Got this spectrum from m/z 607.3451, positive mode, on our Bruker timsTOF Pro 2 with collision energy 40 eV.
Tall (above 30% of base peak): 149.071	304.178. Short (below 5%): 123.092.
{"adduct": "[2M+H]+", "neutral_mass": "303.1695", "formula": "C15H21N5O2", "precursor_ion": "C30H43N10O4+", "fragments": "304.178 C15H22N5O2+, 149.071 C8H9N2O+, 123.092 C7H11N2+", "smiles": "CN1C(=O)NC2CN(C(=O)c3cnn(C4CCC4)c3)CCC21"}
